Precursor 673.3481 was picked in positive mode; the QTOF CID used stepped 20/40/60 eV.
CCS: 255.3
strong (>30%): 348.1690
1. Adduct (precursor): [2M+Na]+
2. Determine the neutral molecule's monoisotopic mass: 325.1790
3. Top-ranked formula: C19H23N3O2
4. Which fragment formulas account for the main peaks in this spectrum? 348.1690 C19H23N3NaO2+
